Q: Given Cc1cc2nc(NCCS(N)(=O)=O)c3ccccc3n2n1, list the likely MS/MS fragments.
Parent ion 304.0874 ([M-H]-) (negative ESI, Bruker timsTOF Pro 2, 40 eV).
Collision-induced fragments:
79.981|1.000 (H2NO2S-); 93.997|0.445 (CH4NO2S-); 78.974|0.416 (HNO2S-); 61.970|0.150 (NOS-); 197.083|0.140 (C11H9N4-); 63.963|0.109 (O2S-); 105.997|0.028 (C2H4NO2S-); 117.044|0.022
CCS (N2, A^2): 173.1
